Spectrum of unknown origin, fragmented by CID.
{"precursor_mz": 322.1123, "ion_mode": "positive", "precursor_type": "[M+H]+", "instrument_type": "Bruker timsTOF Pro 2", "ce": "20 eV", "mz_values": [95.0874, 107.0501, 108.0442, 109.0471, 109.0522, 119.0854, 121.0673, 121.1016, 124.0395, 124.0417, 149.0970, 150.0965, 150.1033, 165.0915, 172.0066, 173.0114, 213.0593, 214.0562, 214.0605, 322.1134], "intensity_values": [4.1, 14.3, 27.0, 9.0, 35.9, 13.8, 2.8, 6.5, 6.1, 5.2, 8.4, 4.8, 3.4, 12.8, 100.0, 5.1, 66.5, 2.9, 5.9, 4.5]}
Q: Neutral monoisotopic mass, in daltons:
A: 321.1035
Q: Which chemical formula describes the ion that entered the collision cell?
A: C16H20NO4S+
Q: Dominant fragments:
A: 213.0593 C10H13O3S+, 172.0066 C6H6NO3S+, 109.0522 C6H7NO+, 108.0442 C6H6NO+, 107.0501 C7H7O+
Q: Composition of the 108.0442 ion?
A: C6H6NO+
Q: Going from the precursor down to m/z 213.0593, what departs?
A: C6H7NO
Q: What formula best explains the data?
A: C16H19NO4S
Q: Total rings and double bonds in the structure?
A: 8
Q: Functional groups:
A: phenol; methoxy; aniline nitrogen; sulfonamide; benzene ring
Q: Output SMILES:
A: COc1ccc(C(C)C)cc1S(=O)(=O)Nc1cccc(O)c1
